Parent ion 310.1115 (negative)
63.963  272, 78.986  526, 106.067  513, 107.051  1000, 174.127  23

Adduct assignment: [M-H]-
Monoisotopic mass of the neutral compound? 311.1191
Possible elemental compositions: C8H16ClF2N9 (+0.8 ppm), C15H21NO4S (-1.1 ppm), C10H22ClN5O2S (+1.6 ppm); 36 CHNOPSFCl formulas within 10 ppm
Give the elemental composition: C15H21NO4S
Which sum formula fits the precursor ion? C15H20NO4S-
Assign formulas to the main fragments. 107.051 C7H7O-, 106.067 C7H8N-, 78.986 CH3O2S-, 63.963 O2S-
What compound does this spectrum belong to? N-(3-methyl-1,1-dioxo-1lambda6-thiolan-3-yl)-2-(3-methylphenoxy)propanamide
SMILES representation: Cc1cccc(OC(C)C(=O)NC2(C)CCS(=O)(=O)C2)c1
Instrument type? Bruker timsTOF Pro 2
Which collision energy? 40 eV
Collision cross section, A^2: 171.7
